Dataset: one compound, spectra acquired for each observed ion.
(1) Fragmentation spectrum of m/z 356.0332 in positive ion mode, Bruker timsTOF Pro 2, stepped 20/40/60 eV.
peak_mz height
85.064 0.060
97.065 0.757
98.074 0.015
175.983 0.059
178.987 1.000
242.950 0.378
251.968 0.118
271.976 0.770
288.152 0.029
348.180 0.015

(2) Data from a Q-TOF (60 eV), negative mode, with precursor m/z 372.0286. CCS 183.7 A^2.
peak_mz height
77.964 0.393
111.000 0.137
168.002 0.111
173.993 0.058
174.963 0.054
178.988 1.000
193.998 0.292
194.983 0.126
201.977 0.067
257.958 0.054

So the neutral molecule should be 373.0365 from 356.0332 as [M+H-H2O]+, 373.0359 from 372.0286 as [M-H]-.
Formula: C13H15ClF3NO4S
Fragments: from the [M+H-H2O]+ precursor, 271.976 C8H6ClF3NO2S+, 242.950 C7H3ClF3O2S+, 178.987 C7H3ClF3+, 97.065 C6H9O+, 85.064 C5H9O+
Smiles: FC(F)(F)c1cc(Cl)ccc1S(=O)(=O)NCC1(O)CCOC1C
Name: 4-chloro-N-[(3-hydroxy-2-methyloxolan-3-yl)methyl]-2-(trifluoromethyl)benzene-1-sulfonamide
